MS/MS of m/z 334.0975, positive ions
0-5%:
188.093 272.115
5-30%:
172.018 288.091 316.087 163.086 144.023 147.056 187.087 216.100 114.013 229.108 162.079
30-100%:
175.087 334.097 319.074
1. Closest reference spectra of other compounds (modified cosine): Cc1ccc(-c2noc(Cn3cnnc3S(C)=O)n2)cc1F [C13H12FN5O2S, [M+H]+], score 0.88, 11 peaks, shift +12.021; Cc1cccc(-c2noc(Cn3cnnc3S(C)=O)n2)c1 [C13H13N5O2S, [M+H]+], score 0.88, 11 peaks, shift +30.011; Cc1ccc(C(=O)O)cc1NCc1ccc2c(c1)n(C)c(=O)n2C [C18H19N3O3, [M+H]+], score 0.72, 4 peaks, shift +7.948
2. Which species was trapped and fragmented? [M+H]+
3. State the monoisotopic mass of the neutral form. 333.0896
4. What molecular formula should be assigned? C14H15N5O3S
5. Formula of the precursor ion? C14H16N5O3S+
6. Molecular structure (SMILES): CCOc1ccc(-c2noc(Cn3cnnc3S(C)=O)n2)cc1
7. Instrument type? Bruker timsTOF Pro 2
8. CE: 20 eV
9. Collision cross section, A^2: 189.7
